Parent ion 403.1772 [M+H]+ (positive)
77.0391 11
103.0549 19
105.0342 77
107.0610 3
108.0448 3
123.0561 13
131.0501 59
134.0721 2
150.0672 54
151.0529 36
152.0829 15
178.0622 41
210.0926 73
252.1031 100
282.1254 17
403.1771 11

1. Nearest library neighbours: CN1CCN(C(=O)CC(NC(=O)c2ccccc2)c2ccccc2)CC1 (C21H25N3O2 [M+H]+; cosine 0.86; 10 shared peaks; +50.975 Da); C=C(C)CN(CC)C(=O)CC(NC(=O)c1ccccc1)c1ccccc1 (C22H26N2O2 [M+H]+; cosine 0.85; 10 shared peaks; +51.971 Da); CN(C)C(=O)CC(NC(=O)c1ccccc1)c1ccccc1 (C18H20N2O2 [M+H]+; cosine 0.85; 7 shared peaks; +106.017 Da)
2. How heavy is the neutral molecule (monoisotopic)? 402.1692
3. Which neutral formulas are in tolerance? C23H22N4O3 (+1.8 ppm), C12H28ClFN8O2S (-7.3 ppm), C20H23F5N2O (-7.8 ppm); 123 CHNOPSFCl formulas within 10 ppm
4. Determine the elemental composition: C23H22N4O3
5. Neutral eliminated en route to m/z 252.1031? C7H9N3O
6. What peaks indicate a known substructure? 105.0342 = benzoyl, 77.0391 = phenyl
7. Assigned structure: n1c[nH]c(=O)c2c1CCN(C(=O)CC(NC(=O)c1ccccc1)c1ccccc1)C2
8. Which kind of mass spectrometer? Bruker timsTOF Pro 2
9. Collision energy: 20/40/60 eV combined
10. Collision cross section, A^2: 203.0
